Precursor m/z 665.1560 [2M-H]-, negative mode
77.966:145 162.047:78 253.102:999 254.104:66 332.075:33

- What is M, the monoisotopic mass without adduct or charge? 333.0817
- Neutral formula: C12H19N3O4S2
- Elemental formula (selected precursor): C24H37N6O8S4-
- Formula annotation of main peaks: 77.966 NO2S-
- Compound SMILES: NS(=O)(=O)N1CCC(NS(=O)(=O)Cc2ccccc2)CC1
- Instrument: Bruker timsTOF Pro 2
- Collision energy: 60 eV
- Collision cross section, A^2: 232.2
